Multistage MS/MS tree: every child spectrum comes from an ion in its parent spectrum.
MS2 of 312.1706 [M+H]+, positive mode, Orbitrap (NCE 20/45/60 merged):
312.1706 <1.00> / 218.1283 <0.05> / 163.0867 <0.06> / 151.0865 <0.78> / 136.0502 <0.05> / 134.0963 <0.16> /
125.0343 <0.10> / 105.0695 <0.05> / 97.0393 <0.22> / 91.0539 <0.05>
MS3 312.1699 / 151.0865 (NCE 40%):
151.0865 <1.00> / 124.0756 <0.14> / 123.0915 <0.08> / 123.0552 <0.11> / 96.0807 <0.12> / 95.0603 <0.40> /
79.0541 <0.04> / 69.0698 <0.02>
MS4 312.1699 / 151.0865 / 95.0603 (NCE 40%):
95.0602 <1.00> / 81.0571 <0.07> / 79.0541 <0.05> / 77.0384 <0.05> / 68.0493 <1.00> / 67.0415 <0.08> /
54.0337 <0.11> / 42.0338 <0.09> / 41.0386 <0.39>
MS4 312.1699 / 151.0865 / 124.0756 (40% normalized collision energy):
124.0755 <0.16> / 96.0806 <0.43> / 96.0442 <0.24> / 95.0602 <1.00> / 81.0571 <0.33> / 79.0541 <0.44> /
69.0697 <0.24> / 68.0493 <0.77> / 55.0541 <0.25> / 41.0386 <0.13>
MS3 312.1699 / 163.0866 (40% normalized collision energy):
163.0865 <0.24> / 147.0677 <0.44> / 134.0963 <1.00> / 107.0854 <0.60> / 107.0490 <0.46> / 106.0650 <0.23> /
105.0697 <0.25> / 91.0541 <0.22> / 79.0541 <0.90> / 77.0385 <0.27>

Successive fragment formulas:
C18H22N3O2+, minus C10H11NO gives C8H11N2O+, minus C3H4O gives C5H7N2+
C18H22N3O2+, minus C10H11NO gives C8H11N2O+, minus CHN gives C7H10NO+
C18H22N3O2+, minus C9H11NO gives C9H11N2O+
Q: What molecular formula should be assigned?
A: C18H21N3O2
Q: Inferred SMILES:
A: Cc1cccc(NC(=O)Cn2cnc3c(c2=O)CCCC3)c1C
